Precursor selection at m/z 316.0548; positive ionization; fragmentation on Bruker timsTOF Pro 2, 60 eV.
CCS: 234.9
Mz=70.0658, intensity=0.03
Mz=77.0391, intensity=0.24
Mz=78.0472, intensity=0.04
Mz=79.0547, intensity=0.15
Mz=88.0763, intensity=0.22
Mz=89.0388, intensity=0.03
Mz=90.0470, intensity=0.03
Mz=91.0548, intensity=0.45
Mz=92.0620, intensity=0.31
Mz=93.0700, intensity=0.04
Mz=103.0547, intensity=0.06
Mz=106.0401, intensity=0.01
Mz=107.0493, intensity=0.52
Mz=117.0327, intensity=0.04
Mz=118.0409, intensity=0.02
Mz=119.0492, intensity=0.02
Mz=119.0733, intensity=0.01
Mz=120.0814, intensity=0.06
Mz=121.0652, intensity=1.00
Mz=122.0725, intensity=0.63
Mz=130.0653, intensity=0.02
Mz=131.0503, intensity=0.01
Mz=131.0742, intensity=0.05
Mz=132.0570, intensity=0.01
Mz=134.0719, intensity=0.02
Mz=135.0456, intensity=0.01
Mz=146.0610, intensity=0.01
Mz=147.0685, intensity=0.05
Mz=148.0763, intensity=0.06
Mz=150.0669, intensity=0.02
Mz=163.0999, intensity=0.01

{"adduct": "[M+H]+", "formula": "C13H18BrNO3", "fragments": "122.0725 C8H10O+, 121.0652 C8H9O+, 107.0493 C7H7O+", "smiles": "CCC(=O)N(C)C(CO)c1cc(OC)ccc1Br", "name": "N-[1-(2-bromo-5-methoxyphenyl)-2-hydroxyethyl]-N-methylpropanamide"}
